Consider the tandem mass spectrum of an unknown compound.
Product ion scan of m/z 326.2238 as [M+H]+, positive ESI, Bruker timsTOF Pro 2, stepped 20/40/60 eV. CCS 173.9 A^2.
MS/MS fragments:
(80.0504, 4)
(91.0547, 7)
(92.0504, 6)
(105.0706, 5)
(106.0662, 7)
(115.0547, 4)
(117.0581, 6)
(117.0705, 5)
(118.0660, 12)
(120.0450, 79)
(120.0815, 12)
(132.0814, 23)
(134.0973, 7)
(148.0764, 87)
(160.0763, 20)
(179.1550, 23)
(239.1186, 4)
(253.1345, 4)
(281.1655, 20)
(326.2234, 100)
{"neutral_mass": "325.2154", "precursor_ion": "C20H28N3O+", "fragments": "148.0764 C9H10NO+, 132.0814 C9H10N+, 120.0450 C7H6NO+", "diagnostic_ions": "91.0547 = benzyl/tropylium", "formula": "C20H27N3O", "rdbe": "9", "groups": "amide, tertiary amine, benzene ring", "smiles": "CN(C)Cc1cccc(CCNC(=O)c2cc[nH]c2C2CCC2)c1", "name": "2-cyclobutyl-N-(2-{3-[(dimethylamino)methyl]phenyl}ethyl)-1H-pyrrole-3-carboxamide"}
